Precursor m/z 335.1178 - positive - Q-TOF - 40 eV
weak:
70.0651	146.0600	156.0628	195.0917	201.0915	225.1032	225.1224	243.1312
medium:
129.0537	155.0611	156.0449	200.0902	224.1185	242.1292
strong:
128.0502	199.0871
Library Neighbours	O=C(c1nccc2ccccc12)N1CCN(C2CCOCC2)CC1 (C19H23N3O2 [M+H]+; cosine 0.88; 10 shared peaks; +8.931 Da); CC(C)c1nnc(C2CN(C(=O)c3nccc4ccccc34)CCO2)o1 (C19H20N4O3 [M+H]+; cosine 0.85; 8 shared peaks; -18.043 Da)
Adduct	[M+H]+
Candidate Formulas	C15H15F5N2O (+0.2 ppm), C15H18N4O3S (+1.7 ppm), C12H24F2O4S2 (+6.3 ppm), C19H20ClFO2 (-9.2 ppm); 78 CHNOPSFCl formulas within 10 ppm
Formula	C15H18N4O3S
Precursor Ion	C15H19N4O3S+
Groups	amide; sulfonamide; benzene ring; pyridine; piperazine
Smiles	CNS(=O)(=O)N1CCN(C(=O)c2nccc3ccccc23)CC1
